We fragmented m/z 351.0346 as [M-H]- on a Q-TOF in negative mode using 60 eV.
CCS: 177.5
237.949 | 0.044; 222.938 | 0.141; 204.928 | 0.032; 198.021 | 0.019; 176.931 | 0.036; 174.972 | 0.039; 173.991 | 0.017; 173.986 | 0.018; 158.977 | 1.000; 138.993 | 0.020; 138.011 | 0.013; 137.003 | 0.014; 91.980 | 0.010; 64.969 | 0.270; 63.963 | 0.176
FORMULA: C13H18Cl2N2O3S
SMILES: Cc1cc(Cl)c(Cl)cc1S(=O)(=O)NCCN1CCOCC1
